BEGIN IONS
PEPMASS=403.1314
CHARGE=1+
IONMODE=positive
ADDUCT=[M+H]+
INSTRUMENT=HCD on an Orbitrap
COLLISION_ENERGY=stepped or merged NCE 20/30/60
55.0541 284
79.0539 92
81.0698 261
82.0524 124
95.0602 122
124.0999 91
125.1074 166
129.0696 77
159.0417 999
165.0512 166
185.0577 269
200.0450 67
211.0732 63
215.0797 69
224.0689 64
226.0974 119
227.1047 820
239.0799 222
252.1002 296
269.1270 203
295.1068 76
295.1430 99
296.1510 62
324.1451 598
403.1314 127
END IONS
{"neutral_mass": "402.1225", "candidate_formulas": "C10H20F2N8O5S (-1.0 ppm), C28H18O3 (-3.7 ppm), C9H23F4N6O3PS (+3.8 ppm), C18H21F3N2O3S (+4.0 ppm), C10H17F3N8O6 (+4.5 ppm); 87 CHNOPSFCl formulas within 5 ppm", "formula": "C18H21F3N2O3S", "rdbe": "8", "groups": "sulfone; benzene ring; trifluoromethyl", "smiles": "CC(c1nc(C2(c3cccc(C(F)(F)F)c3)CCCCC2)no1)S(C)(=O)=O", "name": "5-(1-methanesulfonylethyl)-3-{1-[3-(trifluoromethyl)phenyl]cyclohexyl}-1,2,4-oxadiazole"}
